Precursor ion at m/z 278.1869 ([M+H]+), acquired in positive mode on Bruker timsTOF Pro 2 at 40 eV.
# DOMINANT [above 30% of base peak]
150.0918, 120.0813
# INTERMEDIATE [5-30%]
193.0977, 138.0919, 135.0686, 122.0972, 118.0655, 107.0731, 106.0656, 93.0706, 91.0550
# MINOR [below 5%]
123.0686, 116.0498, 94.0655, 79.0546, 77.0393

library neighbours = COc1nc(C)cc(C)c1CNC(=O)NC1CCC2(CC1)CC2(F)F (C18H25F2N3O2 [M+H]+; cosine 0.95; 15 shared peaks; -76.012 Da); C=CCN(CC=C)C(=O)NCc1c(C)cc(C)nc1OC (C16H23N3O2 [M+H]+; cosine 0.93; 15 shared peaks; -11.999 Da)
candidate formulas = C8H23N9S (-0.3 ppm), C15H23N3O2 (+2.2 ppm), C14H28ClNO2 (-4.4 ppm), C10H24ClN7 (+5.2 ppm), C8H20FN9O (+7.7 ppm); 7 CHNOPSFCl formulas within 10 ppm
formula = C15H23N3O2
fragments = 193.0977 C10H13N2O2+; 150.0918 C9H12NO+; 138.0919 C8H12NO+; 135.0686 C8H9NO+; 122.0972 C8H12N+; 120.0813 C8H10N+; 118.0655 C8H8N+; 106.0656 C7H8N+
smiles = COc1nc(C)cc(C)c1CNC(=O)NC1CCCC1
